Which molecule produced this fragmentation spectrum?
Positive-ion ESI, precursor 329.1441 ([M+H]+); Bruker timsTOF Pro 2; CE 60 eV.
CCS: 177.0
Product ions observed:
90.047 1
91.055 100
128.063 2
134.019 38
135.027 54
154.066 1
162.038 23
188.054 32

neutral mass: 328.1358
precursor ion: C17H21N4OS+
fragments: 188.054 C11H10NS+, 162.038 C9H8NS+
formula: C17H20N4OS
rdbe: 10
groups: secondary amine; benzene ring; thiazole
smiles: CC(C)c1nc(CNC(C)c2nc(-c3ccccc3)cs2)no1
